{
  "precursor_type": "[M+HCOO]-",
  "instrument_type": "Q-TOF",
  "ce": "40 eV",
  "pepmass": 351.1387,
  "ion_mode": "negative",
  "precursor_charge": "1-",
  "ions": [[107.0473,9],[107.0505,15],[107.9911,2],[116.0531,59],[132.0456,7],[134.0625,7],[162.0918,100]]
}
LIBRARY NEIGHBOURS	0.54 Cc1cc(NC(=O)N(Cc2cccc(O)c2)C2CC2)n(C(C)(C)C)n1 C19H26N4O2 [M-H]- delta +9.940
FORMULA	C16H22N2O2S
SMILES	Cc1cccc2c1OCCC2NC(=O)NCC1CCCS1
NAME	1-[(4R)-8-methyl-3,4-dihydro-2H-1-benzopyran-4-yl]-3-[(thiolan-2-yl)methyl]urea
